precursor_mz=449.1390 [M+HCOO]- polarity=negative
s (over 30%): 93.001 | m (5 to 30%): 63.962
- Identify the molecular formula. C20H24N2O5S
- Annotated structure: CCS(=O)(=O)N1CCCc2cc(NC(=O)COc3ccccc3OC)ccc21
- Which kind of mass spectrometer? Orbitrap ID-X
- Energy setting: stepped or merged NCE 20/30/60
